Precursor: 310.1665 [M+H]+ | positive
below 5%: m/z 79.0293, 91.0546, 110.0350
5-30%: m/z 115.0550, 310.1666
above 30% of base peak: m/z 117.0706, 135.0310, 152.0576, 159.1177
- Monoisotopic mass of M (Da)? 309.1590
- Chemical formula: C17H19N5O
- Fragmentation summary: 159.1177 C12H15+, 152.0576 C5H6N5O+, 135.0310 C5H3N4O+, 117.0706 C9H9+, 115.0550 C9H7+
- What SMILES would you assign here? CC(C)c1ccc2c(c1)C(Nc1nc(=O)c3cn[nH]c3[nH]1)CC2
- MS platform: Bruker timsTOF Pro 2
- Collision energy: stepped 20/40/60 eV
- Collision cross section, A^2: 174.5
